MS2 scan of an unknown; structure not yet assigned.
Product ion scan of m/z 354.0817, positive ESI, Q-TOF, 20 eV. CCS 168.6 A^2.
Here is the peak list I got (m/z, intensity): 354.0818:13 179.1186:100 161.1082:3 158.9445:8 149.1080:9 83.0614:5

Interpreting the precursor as [M+H]+ gives M = 354.0817 - 1.0073, i.e. 353.0744 Da.
Allowing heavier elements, C15H20BrN3O2 fits at +1.5 ppm (RDBE 7).
Given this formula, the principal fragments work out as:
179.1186 C10H15N2O+, loss of C5H6BrNO
161.1082 C10H13N2+, loss of C5H8BrNO2
158.9445 C5H4BrO+, loss of C10H17N3O
149.1080 C9H13N2+, loss of C6H8BrNO2
83.0614 C4H7N2+, loss of C11H14BrNO2
Putative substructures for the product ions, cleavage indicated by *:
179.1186 *C(c1nccn1C)C1CCOCC1
158.9445 *Cc1ccc(Br)o1
83.0614 *c1nccn1C
The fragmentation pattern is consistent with c1cc(CNC(c2nccn2C)C2CCOCC2)oc1Br, formula C15H20BrN3O2.
